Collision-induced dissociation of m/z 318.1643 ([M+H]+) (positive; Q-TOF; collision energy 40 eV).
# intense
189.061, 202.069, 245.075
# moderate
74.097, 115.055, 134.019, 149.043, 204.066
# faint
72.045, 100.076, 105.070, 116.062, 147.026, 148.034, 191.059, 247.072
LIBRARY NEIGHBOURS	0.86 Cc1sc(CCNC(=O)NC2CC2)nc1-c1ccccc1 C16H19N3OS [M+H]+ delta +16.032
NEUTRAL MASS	317.1562
CANDIDATE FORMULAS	C17H23N3OS (+2.6 ppm), C15H25FNO3P (+4.5 ppm), C14H21F2N3O3 (+6.1 ppm), C10H20FN9S (+7.5 ppm), C10H24FN3O7 (-8.8 ppm); 31 CHNOPSFCl formulas within 10 ppm
FORMULA	C17H23N3OS
NEUTRAL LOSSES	C4H11N (diethylamine) to 245.075
SMILES	CCN(CC)C(=O)NCCc1nc(-c2ccccc2)c(C)s1
NAME	3,3-diethyl-1-[2-(5-methyl-4-phenyl-1,3-thiazol-2-yl)ethyl]urea
